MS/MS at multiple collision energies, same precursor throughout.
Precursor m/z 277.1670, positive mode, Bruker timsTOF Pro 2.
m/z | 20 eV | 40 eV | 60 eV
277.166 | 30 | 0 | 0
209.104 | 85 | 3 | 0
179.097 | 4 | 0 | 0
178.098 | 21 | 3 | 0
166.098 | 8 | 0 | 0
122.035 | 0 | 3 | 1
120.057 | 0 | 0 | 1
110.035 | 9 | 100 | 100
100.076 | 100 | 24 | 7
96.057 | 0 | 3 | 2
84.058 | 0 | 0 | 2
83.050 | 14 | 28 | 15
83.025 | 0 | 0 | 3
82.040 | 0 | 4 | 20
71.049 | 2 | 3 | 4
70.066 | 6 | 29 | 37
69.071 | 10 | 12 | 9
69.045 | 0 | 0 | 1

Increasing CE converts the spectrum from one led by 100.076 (C5H10NO+) to one led by 110.035 (C4H4N3O+).
adduct: [M+H]+
fragments: 209.104 C9H13N4O2+; 178.098 C9H12N3O+; 110.035 C4H4N3O+; 100.076 C5H10NO+; 83.050 C5H7O+; 82.040 C3H4N3+; 70.066 C4H8N+; 69.071 C5H9+
formula: C14H20N4O2
smiles: CC(C1CC1)n1cc(NC(=O)NC2C3COCC32)cn1
